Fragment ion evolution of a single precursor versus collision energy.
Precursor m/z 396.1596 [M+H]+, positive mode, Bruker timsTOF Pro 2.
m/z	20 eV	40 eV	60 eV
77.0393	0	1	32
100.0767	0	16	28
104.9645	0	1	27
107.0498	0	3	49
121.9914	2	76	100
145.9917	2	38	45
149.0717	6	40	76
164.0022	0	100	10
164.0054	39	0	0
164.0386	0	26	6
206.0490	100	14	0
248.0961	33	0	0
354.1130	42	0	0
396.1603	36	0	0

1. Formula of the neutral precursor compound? C18H25N3O5S
2. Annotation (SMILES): COc1cccc(-c2noc(CS(=O)(=O)CC(=O)N(C(C)C)C(C)C)n2)c1
3. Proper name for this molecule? 2-{[3-(3-methoxyphenyl)-1,2,4-oxadiazol-5-yl]methanesulfonyl}-N,N-bis(propan-2-yl)acetamide
